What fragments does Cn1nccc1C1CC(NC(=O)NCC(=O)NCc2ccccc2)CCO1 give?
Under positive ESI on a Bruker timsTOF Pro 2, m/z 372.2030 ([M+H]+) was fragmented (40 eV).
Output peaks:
74.0600, 0.055 C3H8NO+
83.0486, 0.031 C5H7O+
83.0606, 0.028 C4H7N2+
91.0543, 1.000 C7H7+
95.0605, 0.035 C5H7N2+
106.0650, 0.026 C7H8N+
108.0810, 0.098 C7H10N+
109.0761, 0.161 C6H9N2+
120.0811, 0.112 C8H10N+
121.0764, 0.209 C7H9N2+
126.0547, 0.029 C6H8NO2+
132.0686, 0.025 C8H8N2+
135.0920, 0.088 C8H11N2+
137.1074, 0.023 C8H13N2+
147.0921, 0.086 C9H11N2+
165.1029, 0.291 C9H13N2O+
208.1085, 0.581 C10H14N3O2+
CCS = 181.0
